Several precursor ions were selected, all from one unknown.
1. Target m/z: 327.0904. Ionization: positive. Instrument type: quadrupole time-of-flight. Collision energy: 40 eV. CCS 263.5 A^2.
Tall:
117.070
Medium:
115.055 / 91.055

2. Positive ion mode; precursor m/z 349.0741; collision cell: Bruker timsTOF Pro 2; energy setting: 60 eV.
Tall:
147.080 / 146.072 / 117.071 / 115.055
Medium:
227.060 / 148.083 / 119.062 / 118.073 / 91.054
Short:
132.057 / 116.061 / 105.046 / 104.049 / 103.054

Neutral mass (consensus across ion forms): 326.0831 from 327.0904 as [M+H]+, 326.0849 from 349.0741 as [M+Na]+
Identify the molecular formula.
C16H14N4O2S
Formula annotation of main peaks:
from the [M+Na]+ precursor, 147.080 C10H11O+, 117.071 C9H9+, 115.055 C9H7+, 103.054 C8H7+, 91.054 C7H7+
What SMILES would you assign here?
O=C(Cc1csc(-c2nnc[nH]2)n1)OCC=Cc1ccccc1
